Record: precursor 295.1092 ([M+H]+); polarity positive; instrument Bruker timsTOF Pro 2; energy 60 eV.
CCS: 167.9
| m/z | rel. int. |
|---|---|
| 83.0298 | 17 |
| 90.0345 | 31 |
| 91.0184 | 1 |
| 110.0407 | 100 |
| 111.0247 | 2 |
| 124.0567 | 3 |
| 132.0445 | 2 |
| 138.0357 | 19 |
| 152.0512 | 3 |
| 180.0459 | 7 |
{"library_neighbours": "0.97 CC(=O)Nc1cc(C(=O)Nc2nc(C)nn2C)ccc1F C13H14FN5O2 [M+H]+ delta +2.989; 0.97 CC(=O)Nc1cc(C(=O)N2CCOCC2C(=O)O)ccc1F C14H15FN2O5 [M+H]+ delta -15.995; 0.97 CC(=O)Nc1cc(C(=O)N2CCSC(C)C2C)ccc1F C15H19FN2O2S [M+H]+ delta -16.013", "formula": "C14H15FN2O4", "fragments": "180.0459 C9H7FNO2+; 152.0512 C8H7FNO+; 138.0357 C7H5FNO+; 110.0407 C6H5FN+", "smiles": "CC(=O)Nc1cc(C(=O)NCC2(C(=O)O)CC2)ccc1F"}
